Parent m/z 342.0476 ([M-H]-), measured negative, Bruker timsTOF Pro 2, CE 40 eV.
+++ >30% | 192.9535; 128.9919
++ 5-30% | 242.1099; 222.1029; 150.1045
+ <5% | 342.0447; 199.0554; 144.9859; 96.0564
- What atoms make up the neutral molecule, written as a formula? C14H15ClFN3O2S
- Canonical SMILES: O=S(=O)(Cc1nnc2n1CCCCC2)c1ccc(F)c(Cl)c1
